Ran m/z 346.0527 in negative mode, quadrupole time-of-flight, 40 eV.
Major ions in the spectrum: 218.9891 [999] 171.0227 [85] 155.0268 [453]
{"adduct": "[M-H]-", "neutral_mass": "347.0594", "formula": "C14H18ClNO5S", "groups": "carboxylic acid; methoxy; sulfonamide; benzene ring; piperidine; aryl chloride", "smiles": "C(OC)c1cc(Cl)cc(S(=O)(=O)N2CCCCC2C(=O)O)c1", "name": "1-[3-chloro-5-(methoxymethyl)benzenesulfonyl]piperidine-2-carboxylic acid"}
